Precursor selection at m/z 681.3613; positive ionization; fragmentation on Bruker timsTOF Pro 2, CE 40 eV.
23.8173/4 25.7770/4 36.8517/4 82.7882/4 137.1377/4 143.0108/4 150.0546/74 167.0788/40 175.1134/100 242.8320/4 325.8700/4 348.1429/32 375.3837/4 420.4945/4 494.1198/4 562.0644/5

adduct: [2M+H]+
formula: C20H24N2O3
fragments: 175.1134 C12H15O+, 150.0546 C8H8NO2+, 143.0108 C9H3O2+
smiles: COc1ccc(C2(NC(=O)Cn3ccc(C)cc3=O)CCCC2)cc1
